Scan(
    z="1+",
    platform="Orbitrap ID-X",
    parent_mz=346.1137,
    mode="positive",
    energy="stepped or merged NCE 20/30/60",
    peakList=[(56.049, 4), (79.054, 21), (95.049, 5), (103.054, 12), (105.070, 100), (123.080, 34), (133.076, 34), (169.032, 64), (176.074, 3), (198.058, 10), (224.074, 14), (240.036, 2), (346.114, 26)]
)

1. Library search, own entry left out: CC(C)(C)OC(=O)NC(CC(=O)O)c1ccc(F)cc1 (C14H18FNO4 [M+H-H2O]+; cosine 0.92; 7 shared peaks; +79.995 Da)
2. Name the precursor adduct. [M+H]+
3. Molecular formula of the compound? C15H23NO4S2
4. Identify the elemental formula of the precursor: C15H24NO4S2+
5. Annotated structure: Cc1ccc(C)c(S(=O)(=O)N2CC(S(=O)(=O)CC(C)C)C2)c1
